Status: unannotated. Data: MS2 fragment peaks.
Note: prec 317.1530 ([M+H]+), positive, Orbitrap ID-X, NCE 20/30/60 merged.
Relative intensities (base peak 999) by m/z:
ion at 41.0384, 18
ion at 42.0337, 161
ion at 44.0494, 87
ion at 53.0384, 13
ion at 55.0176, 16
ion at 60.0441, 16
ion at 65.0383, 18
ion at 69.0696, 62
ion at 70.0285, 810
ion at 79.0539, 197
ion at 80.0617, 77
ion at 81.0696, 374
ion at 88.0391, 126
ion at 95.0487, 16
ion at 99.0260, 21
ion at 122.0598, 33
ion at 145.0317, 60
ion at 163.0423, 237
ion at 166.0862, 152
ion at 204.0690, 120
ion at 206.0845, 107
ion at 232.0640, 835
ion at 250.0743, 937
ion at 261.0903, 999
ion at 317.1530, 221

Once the [M+H]+ adduct is accounted for, M = 317.1530 - 1.0073 = 316.1457 Da.
Elemental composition C14H24N2O4S (+0.1 ppm, RDBE 4), picked from 22 formulas within 5 ppm.
Taking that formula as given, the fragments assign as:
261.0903 C10H17N2O4S+, loss of C4H8
232.0640 C9H14NO4S+, loss of C5H11N
163.0423 C6H11O3S+, loss of C8H14N2O
81.0696 C6H9+, loss of C8H16N2O4S
79.0539 C6H7+, loss of C8H18N2O4S
70.0285 C3H4NO+, loss of C11H21NO3S
42.0337 C2H4N+, loss of C12H21NO4S
Proposed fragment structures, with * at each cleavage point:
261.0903 *CNC(=O)N1CCOC2(CCS(=O)(=O)CC2)C1
232.0640 *C(=O)N1CCOC2(CCS(=O)(=O)CC2)C1
Compound: N-(3-methylbut-2-en-1-yl)-9,9-dioxo-1-oxa-9lambda6-thia-4-azaspiro[5.5]undecane-4-carboxamide. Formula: C14H24N2O4S. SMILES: C(=O)(NCC=C(C)C)N1CCOC2(CCS(=O)(=O)CC2)C1.
